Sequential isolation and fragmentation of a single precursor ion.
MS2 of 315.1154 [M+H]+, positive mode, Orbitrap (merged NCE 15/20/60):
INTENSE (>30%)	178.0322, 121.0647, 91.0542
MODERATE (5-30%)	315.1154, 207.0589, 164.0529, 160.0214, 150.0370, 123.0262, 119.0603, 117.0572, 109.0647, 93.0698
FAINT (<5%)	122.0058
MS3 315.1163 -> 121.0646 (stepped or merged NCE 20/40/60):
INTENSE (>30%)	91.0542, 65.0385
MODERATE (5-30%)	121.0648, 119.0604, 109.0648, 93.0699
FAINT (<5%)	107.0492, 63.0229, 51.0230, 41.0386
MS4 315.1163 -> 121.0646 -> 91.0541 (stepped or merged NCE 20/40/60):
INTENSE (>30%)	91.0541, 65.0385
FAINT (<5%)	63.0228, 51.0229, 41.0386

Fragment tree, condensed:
C17H19N2O2S+ -(C9H10N2OS)-> C8H9O+ -(CH2O)-> C7H7+
State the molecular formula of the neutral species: C17H18N2O2S
Translate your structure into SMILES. CCn1c(C(=O)NCc2ccccc2OC)cc2sccc21
What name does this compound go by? 4-ETHYL-N-[(2-METHOXYPHENYL)METHYL]-4H-THIENO[3,2-B]PYRROLE-5-CARBOXAMIDE
